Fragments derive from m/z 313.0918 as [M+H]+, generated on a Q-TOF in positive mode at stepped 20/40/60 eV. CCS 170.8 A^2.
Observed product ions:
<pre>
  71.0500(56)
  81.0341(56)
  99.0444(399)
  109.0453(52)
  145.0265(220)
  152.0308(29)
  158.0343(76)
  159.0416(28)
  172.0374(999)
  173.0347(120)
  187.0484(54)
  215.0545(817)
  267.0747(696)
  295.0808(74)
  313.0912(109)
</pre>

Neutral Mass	312.0834
Formula	C13H11F3N4O2
Groups	carboxylic acid; benzene ring; trifluoromethyl
Smiles	O=C(O)C(C1CC1)n1nnc(-c2cccc(C(F)(F)F)c2)n1
